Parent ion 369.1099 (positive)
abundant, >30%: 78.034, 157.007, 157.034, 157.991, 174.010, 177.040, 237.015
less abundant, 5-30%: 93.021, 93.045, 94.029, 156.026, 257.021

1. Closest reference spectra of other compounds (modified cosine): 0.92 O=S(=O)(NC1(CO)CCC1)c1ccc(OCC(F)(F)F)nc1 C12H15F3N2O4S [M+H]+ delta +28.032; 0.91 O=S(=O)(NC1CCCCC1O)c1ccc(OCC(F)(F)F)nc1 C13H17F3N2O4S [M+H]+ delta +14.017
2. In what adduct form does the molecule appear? [M+H]+
3. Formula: C14H19F3N2O4S
4. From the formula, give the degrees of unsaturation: 5
5. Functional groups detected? alcohol, sulfonamide, pyridine, trifluoromethyl
6. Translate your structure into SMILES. O=S(=O)(NC1CCC(CO)CC1)c1ccc(OCC(F)(F)F)nc1
7. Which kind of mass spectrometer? Bruker timsTOF Pro 2
8. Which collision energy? 60 eV
9. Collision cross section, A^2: 188.7
